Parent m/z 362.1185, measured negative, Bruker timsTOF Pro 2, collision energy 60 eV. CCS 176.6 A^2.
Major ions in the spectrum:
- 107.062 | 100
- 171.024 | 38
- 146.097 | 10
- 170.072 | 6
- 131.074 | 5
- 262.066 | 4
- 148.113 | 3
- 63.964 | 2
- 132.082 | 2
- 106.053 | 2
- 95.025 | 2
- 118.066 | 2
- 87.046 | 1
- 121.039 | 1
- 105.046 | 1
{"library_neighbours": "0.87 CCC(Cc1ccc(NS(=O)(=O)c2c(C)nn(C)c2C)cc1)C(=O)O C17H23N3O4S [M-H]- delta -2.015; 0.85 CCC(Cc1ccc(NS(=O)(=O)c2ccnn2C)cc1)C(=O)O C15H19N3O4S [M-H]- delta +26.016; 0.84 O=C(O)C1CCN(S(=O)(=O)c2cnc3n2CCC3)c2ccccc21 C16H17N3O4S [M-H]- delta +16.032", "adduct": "[M-H]-", "formula": "C17H21N3O4S", "fragments": "262.066 C12H12N3O2S-; 148.113 C10H14N-; 146.097 C10H12N-; 107.062 C6H7N2-", "rdbe": "9", "groups": "carboxylic acid, aniline nitrogen, sulfonamide, benzene ring, imidazole", "smiles": "CCC(Cc1ccc(NS(=O)(=O)c2cnc3n2CCC3)cc1)C(=O)O", "name": "2-[(4-{5H,6H,7H-pyrrolo[1,2-a]imidazole-3-sulfonamido}phenyl)methyl]butanoic acid"}
